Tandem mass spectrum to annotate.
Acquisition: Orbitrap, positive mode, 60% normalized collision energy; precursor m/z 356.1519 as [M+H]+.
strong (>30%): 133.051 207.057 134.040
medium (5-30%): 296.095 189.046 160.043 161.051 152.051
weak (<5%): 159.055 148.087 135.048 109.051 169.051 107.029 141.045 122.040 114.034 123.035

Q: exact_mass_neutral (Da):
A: 355.1445
Q: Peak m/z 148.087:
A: C8H10N3+
Q: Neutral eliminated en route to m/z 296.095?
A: C3H8O
Q: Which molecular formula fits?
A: C18H18FN5O2
Q: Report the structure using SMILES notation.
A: CC(C)N(C(=O)c1nn(-c2ccc(F)cc2)ccc1=O)c1cnn(C)c1
